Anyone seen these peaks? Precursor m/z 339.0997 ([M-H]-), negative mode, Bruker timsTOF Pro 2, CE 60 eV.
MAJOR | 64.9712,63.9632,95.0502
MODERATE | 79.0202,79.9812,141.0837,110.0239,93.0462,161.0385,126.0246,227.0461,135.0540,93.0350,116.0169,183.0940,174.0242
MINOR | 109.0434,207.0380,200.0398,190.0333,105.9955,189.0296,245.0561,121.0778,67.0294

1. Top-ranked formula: C13H19F3N2O3S
2. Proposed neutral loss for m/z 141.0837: C6H8F2O3S
3. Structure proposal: Cc1cc(S(=O)(=O)NC2CCN(CC(F)(F)F)CC2)c(C)o1
4. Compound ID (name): 2,5-dimethyl-N-[1-(2,2,2-trifluoroethyl)piperidin-4-yl]furan-3-sulfonamide
